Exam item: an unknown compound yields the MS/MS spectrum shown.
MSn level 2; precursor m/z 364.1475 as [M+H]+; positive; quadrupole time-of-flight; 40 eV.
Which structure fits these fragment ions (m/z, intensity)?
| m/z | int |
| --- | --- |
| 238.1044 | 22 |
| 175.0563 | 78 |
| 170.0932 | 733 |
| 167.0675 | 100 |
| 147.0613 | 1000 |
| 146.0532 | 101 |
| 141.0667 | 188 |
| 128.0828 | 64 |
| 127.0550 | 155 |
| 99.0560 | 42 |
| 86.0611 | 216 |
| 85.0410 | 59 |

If [M+H]+ is correct, the neutral compound is 364.1475 - 1.0073 = 363.1402 Da.
Of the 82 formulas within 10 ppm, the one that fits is C18H19F2N3O3 (+2.1 ppm, RDBE 10).
Identify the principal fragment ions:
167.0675 C10H9F2+, loss of C8H11N3O3
128.0828 C5H10N3O+, loss of C13H10F2O2
127.0550 C7H8FO+, loss of C11H12FN3O2
86.0611 C4H8NO+, loss of C14H12F2N2O2
85.0410 C3H5N2O+, loss of C15H15F2NO2
Suggested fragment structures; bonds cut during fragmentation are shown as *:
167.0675 *C1CC(F)(c2cccc(F)c2)C1
86.0611 *C1CN(*)CCO1
85.0410 *c1nnc(C)o1
With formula C18H19F2N3O3, the structure that explains the spectrum is Cc1nnc(C2CN(C(=O)C3CC(F)(c4cccc(F)c4)C3)CCO2)o1.
Record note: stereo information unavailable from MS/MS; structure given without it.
